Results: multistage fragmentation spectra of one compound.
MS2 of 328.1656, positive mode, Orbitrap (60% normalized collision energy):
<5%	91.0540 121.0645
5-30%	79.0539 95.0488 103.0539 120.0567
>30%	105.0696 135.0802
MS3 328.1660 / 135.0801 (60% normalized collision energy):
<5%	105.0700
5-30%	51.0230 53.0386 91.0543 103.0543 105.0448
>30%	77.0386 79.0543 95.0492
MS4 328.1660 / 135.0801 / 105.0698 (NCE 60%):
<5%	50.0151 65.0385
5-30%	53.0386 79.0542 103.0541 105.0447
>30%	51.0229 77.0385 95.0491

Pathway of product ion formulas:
C18H22N3O3+, minus C9H11N3O2 gives C9H11O+, minus CH2O gives C8H9+
Identify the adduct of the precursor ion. [M+H]+
Proposed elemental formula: C18H21N3O3
Connectivity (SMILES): CCCc1nc(-c2noc(CC(C)c3ccccc3OC)n2)co1
